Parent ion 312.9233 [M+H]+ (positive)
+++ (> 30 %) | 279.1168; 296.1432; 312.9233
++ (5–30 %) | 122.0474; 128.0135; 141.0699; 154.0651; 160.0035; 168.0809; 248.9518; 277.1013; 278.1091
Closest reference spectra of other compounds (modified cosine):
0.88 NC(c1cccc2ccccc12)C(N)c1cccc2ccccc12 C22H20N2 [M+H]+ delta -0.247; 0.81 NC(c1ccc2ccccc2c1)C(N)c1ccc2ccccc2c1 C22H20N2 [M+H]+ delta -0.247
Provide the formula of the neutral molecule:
C7H6ClIN2O2
Compound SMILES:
COC(=O)c1cc(N)nc(Cl)c1I
MS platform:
Orbitrap ID-X
Collision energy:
merged NCE 20/30/60
